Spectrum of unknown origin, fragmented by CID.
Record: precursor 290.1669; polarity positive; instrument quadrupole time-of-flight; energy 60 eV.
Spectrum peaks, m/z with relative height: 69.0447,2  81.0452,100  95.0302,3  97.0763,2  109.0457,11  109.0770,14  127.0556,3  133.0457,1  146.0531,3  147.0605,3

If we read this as [M+H]+, the neutral should be 290.1669 - 1.0073 = 289.1596 Da.
Of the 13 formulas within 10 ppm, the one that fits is C16H20FN3O (+2.0 ppm, RDBE 8).
MS2 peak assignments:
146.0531 C10H7F+, loss of C6H14N3O
109.0457 C7H6F+, loss of C9H15N3O; fluorobenzyl
81.0452 C4H5N2+, loss of C12H16FNO
Substructure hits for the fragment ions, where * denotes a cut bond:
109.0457 *C(*)c1ccc(F)cc1
Assigned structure CCn1nccc1CN1CC(O)CC1c1ccc(F)cc1; molecular formula C16H20FN3O.
